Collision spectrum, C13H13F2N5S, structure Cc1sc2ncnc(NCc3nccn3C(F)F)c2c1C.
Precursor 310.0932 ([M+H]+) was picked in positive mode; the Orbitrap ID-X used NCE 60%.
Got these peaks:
[81.0446, 1000]; [131.0414, 816]; [192.0590, 691]; [163.0323, 310]; [119.0414, 126]; [69.0446, 115]; [165.0481, 55]; [180.0590, 50]; [158.0712, 34]; [54.0338, 28]; [104.0305, 27]; [138.0372, 24]
